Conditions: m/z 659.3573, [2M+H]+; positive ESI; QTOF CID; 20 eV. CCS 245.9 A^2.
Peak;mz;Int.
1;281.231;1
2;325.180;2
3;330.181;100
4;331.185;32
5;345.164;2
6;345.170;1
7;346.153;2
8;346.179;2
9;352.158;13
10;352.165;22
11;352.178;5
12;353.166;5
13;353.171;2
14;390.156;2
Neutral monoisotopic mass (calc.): 329.1739. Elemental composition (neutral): C18H23N3O3. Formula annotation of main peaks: 330.181 C18H24N3O3+.
